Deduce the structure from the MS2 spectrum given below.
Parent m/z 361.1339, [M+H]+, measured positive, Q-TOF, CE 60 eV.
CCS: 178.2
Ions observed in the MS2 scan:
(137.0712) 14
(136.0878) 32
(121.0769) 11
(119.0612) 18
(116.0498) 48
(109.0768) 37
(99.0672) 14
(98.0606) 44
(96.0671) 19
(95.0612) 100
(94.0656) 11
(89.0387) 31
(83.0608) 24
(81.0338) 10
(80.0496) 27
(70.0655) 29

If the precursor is [M+H]+, then M = 361.1339 - 1.0073 = 360.1266 Da.
98 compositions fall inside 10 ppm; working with C17H20N4O3S (+2.8 ppm; RDBE 10).
Which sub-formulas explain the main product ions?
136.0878 C7H10N3+, loss of C10H11NO3S
116.0498 C8H6N+, loss of C9H15N3O3S
109.0768 C6H9N2+, loss of C11H12N2O3S
98.0606 C5H8NO+, loss of C12H13N3O2S
95.0612 C5H7N2+, loss of C12H14N2O3S
The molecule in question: 2-cyano-3-methyl-N-[(2R,3S)-2-(1-methyl-1H-pyrazol-4-yl)oxan-3-yl]benzene-1-sulfonamide (C17H20N4O3S), SMILES Cc1cccc(S(=O)(=O)NC2CCCOC2c2cnn(C)c2)c1C#N.
